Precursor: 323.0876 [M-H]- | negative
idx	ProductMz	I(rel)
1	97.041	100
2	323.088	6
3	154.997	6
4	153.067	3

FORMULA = C15H17FN2O3S
PRECURSOR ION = C15H16FN2O3S-
GROUPS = amide; methoxy; thioether; benzene ring; aryl fluoride
SMILES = COc1ccc(CSC(C)C(=O)Nc2cc(C)no2)cc1F
INSTRUMENT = Bruker timsTOF Pro 2
COLLISION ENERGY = 20/40/60 eV combined
CCS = 177.1
